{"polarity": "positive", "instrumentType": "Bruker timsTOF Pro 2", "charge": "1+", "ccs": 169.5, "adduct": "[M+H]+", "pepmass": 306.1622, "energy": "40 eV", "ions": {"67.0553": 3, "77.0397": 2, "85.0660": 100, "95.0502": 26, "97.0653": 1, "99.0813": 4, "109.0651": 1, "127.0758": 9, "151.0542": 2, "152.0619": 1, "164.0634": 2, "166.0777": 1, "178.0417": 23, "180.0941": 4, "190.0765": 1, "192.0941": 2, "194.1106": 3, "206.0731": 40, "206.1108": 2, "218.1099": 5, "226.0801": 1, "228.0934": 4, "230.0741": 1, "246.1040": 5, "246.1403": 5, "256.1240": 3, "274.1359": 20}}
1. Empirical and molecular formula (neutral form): C16H20FN3O2
2. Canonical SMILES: C(=O)(Nc1nc2cc(F)ccc2n1CC)C1(CCOC)CC1
